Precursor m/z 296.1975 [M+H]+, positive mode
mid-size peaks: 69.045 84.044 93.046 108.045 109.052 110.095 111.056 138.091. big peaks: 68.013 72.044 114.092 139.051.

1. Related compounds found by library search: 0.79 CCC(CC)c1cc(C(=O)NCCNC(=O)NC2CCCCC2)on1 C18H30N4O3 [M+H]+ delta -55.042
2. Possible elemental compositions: C15H25N3O3 (+2.1 ppm), C13H27F2N3S (+2.9 ppm), C15H25F4N (-7.1 ppm), C8H22FN9O2 (+7.4 ppm), C12H29N3O3S (-9.3 ppm); 13 CHNOPSFCl formulas within 10 ppm
3. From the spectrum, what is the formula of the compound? C15H25N3O3
4. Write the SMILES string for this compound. CCC(CC)c1cc(C(=O)NCCNC(=O)C(C)C)on1
5. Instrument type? Bruker timsTOF Pro 2
6. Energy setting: 60 eV
7. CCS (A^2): 181.7
